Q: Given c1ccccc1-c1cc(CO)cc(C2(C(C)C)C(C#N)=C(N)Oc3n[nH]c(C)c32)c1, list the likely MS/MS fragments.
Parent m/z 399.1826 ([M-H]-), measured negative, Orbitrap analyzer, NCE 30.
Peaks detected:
strong [above 30% of base peak]: 355.1183, 399.1808
medium [5-30%]: 356.1262, 312.1128, 65.0141, 329.1153, 328.1080
weak [below 5%]: 341.1032
